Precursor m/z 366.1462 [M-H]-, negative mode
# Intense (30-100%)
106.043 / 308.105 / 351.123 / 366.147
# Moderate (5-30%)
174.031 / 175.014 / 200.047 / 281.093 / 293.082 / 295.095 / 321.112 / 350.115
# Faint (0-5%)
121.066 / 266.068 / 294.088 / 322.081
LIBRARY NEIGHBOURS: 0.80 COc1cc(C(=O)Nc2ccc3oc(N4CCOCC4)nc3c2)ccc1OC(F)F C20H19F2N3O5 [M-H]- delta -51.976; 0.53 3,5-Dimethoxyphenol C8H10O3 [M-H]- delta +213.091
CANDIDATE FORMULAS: C20H21N3O4 (+0.7 ppm), C12H25N5O6S (+2.5 ppm), C19H24F2NO2P (+6.0 ppm); 75 CHNOPSFCl formulas within 10 ppm
FORMULA: C20H21N3O4
FRAGMENTS: 351.123 C19H17N3O4-; 308.105 C17H14N3O3-; 281.093 C16H13N2O3-
SMILES: COc1cc(C(=O)Nc2ccc3oc(N4CCOCC4)nc3c2)ccc1C
INSTRUMENT: Bruker timsTOF Pro 2
COLLISION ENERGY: 40 eV
CCS: 203.2
